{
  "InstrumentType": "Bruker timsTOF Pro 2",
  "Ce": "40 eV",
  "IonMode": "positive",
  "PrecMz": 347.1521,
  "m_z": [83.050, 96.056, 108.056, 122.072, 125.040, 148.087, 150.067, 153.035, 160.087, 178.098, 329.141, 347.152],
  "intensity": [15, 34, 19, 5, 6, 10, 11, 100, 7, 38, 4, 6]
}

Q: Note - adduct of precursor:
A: [M+H]+
Q: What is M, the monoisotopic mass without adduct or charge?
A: 346.1441
Q: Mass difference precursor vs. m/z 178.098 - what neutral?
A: C8H8FNO2
Q: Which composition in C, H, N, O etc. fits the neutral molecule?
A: C17H19FN4O3
Q: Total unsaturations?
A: 10
Q: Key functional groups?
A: amide, methoxy, aniline nitrogen, benzene ring, pyrimidine, aryl fluoride
Q: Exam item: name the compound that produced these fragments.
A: 2-fluoro-3-methoxy-N-[(3S,4S)-3-[(pyrimidin-4-yl)amino]oxan-4-yl]benzamide
Q: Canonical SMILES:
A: COc1cccc(C(=O)NC2CCOCC2Nc2ccncn2)c1F
